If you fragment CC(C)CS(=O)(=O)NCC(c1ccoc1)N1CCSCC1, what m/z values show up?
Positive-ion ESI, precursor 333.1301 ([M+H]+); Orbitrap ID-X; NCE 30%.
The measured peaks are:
MZ = [57.0695, 80.0490, 82.0647, 104.0523, 108.0439, 109.0517, 110.0595, 124.0389, 166.1223, 230.0845, 333.1306]
intensity = [0.23, 0.07, 0.04, 0.25, 0.15, 1.00, 0.51, 0.02, 0.08, 0.39, 0.03]
ion = ["C4H9+", "C5H6N+", "C5H8N+", "C4H10NS+", "C6H6NO+", "C6H7NO+", "C6H8NO+", "", "C10H16NO+", "C10H16NO3S+", ""]
